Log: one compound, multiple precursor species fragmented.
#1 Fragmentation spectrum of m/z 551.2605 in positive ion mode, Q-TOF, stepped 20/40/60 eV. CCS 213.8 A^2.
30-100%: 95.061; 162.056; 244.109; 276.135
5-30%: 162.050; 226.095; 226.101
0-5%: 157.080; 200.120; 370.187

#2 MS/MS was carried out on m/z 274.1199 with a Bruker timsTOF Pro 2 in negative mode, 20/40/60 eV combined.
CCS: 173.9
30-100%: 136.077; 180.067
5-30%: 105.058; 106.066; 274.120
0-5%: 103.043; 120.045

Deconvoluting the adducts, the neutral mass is 275.1266 from 551.2605 as [2M+H]+; 275.1272 from 274.1199 as [M-H]-.
{"formula": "C14H17N3O3", "fragments": "from the [2M+H]+ precursor, 276.135 C14H18N3O3+; 244.109 C13H14N3O2+; 162.056 C9H8NO2+; 95.061 C5H7N2+", "smiles": "COCc1cc(NCc2c[nH]nc2C)cc(C(=O)O)c1"}
